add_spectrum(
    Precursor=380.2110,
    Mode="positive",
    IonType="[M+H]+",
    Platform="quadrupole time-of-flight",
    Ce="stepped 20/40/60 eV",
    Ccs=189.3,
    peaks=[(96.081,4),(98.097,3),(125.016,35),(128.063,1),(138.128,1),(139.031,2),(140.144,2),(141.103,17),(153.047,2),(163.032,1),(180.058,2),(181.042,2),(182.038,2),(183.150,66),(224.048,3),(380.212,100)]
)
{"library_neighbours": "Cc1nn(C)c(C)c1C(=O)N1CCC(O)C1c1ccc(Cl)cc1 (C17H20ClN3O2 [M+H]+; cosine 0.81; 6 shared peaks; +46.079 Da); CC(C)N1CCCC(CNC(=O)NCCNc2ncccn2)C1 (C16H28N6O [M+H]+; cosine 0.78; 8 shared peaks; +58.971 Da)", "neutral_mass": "379.2027", "formula": "C20H30ClN3O2", "fragments": "224.048 C11H11ClNO2+, 183.150 C10H19N2O+, 141.103 C7H13N2O+, 125.016 C7H6Cl+, 96.081 C6H10N+", "groups": "alcohol, tertiary amine, urea, benzene ring, piperidine, pyrrolidine, aryl chloride", "smiles": "CC(C)N1CCCC(CNC(=O)N2CCC(O)C2c2ccc(Cl)cc2)C1"}
